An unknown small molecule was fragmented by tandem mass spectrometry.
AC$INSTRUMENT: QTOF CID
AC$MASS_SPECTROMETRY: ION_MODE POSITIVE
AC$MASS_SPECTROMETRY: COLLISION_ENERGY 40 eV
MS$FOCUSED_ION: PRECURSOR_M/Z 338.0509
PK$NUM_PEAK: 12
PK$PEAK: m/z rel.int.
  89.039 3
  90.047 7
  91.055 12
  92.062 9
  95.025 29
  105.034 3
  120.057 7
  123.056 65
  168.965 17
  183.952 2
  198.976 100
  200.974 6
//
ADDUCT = [M+H]+
NEUTRAL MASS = 337.0426
PRECURSOR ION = C14H17BrN3O2+
FRAGMENTS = 198.976 C8H8BrO+, 168.965 C7H6Br+, 123.056 C6H7N2O+, 95.025 C4H3N2O+, 91.055 C7H7+
DIAGNOSTIC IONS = 91.055 = benzyl/tropylium
FORMULA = C14H16BrN3O2
RDBE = 8
GROUPS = amide, methoxy, benzene ring, pyrazole, aryl bromide
SMILES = CCn1ccc(C(=O)NCc2cc(Br)cc(OC)c2)n1
NAME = N-[(3-bromo-5-methoxyphenyl)methyl]-1-ethyl-1H-pyrazole-3-carboxamide
